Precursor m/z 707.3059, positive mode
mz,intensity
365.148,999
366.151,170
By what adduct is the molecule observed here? [2M+Na]+
So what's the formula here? C19H22N2O4
Instrument: Bruker timsTOF Pro 2
CE: 40 eV
Collision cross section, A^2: 267.0
